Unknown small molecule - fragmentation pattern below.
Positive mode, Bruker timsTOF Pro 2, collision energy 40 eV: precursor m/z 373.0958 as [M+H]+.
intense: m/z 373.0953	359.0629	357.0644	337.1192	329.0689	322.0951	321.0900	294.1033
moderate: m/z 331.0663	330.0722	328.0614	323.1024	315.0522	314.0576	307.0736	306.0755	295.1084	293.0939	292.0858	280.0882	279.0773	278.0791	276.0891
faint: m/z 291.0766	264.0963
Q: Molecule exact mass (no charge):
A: 372.0877
Q: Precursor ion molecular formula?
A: C19H18ClN2O4+
Q: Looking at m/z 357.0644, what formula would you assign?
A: C18H14ClN2O4+
Q: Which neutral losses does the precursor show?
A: ClH (hydrogen chloride) to 337.1192
Q: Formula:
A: C19H17ClN2O4
Q: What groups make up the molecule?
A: methoxy, benzene ring, pyrimidine
Q: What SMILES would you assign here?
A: COc1cccc(C=C(Cl)c2nc3cc(OC)c(OC)cc3c(=O)[nH]2)c1
Q: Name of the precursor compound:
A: 2-[1-chloro-2-(3-methoxyphenyl)ethenyl]-6,7-dimethoxy-3,4-dihydroquinazolin-4-one
